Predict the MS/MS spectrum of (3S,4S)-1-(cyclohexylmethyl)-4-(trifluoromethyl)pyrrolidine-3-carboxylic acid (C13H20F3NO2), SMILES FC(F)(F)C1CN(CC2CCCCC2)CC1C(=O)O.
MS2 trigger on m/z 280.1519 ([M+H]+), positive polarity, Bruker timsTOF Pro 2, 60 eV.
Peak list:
89.0199 : 27 = C4H3F2+; 91.0352 : 17 = C4H5F2+; 98.0401 : 47; 109.0261 : 49 = C4H4F3+; 137.0210 : 50 = C5H4F3O+; 138.0527 : 100 = C5H7F3N+; 152.0678 : 8 = C6H9F3N+; 166.0473 : 16 = C6H7F3NO+
CCS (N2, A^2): 159.8
